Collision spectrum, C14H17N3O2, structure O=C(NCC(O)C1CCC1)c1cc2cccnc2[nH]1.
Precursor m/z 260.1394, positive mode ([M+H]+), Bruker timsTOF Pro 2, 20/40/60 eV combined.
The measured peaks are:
n | Mass | Abund | label
1 | 145.040 | 100 | C8H5N2O+
2 | 117.046 | 38 | C7H5N2+
3 | 90.035 | 13 | 
4 | 260.140 | 12 | C14H18N3O2+
5 | 163.051 | 4 | 
6 | 242.129 | 4 | C14H16N3O+
7 | 174.067 | 3 | C9H8N3O+
CCS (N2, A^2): 168.7
